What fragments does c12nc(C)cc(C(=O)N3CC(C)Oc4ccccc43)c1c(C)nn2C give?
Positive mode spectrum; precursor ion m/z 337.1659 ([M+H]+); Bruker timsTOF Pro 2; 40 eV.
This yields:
strong (>30%): 161.095
medium (5-30%): 146.072 160.087 188.083 265.146 295.120 309.172 337.167
weak (<5%): 118.065 133.077 267.124
Ion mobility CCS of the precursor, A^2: 180.5
